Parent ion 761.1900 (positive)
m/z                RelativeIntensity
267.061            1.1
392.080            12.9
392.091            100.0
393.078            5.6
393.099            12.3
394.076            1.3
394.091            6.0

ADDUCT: [2M+Na]+
NEUTRAL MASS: 369.1010
FORMULA: C18H18F3NO2S
SMILES: O=C(NC(CCc1ccccc1)C(F)(F)F)c1cc2c(s1)CCOC2
NAME: N-(1,1,1-trifluoro-4-phenylbutan-2-yl)-4H,6H,7H-thieno[3,2-c]pyran-2-carboxamide
INSTRUMENT: Bruker timsTOF Pro 2
COLLISION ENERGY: 60 eV
CCS: 259.7
